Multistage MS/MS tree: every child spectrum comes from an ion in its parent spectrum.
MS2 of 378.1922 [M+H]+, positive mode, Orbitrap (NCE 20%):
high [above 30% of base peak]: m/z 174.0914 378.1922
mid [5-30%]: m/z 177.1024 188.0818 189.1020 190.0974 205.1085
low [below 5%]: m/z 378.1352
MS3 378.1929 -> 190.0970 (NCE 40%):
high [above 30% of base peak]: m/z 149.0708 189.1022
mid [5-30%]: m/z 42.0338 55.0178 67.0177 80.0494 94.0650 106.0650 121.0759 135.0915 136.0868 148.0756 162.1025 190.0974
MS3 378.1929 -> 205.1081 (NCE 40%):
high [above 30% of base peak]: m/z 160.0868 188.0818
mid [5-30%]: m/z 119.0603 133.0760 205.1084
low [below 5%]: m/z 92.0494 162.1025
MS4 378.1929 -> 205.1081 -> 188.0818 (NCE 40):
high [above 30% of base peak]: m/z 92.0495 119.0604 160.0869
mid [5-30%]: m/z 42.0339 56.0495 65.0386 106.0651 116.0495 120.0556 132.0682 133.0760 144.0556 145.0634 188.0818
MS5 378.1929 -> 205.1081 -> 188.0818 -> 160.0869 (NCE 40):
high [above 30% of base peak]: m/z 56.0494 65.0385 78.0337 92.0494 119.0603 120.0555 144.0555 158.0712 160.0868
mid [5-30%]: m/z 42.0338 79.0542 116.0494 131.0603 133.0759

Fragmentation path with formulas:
C21H24N5O2+ -(C11H12N2O)-> C10H12N3O+
C21H24N5O2+ -(C11H11NO)-> C10H13N4O+ -(H3N)-> C10H10N3O+ -(CO)-> C9H10N3+
Chemical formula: C21H23N5O2
Structure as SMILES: Cc1nc2c(cc1C(=O)NC(C)c1ccc3c(c1)CCC(=O)N3)c(C)nn2C
